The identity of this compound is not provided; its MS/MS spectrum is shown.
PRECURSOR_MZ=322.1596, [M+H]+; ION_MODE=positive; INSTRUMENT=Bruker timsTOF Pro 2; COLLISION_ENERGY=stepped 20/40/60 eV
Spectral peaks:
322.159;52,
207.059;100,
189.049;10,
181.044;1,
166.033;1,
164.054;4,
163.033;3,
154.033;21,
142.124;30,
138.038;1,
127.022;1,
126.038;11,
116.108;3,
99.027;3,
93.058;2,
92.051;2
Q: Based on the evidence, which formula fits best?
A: C16H23N3O2S
Q: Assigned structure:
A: CCC1CN(C(C)c2nc3sc(C)c(C)c3c(=O)[nH]2)CCO1
